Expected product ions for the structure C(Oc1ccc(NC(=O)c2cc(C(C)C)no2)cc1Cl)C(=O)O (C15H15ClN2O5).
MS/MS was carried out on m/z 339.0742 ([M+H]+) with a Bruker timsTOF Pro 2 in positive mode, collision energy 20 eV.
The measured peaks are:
**tall (over 30%)** 339.074 [C15H16ClN2O5+],293.069 [C14H14ClN2O3+]
**medium (5 to 30%)** 297.027 [C12H10ClN2O5+],251.022 [C11H8ClN2O3+],112.077 [C6H10NO+]
**short (up to 5%)** 270.016,156.022 [C7H7ClNO+],138.055 [C7H8NO2+]
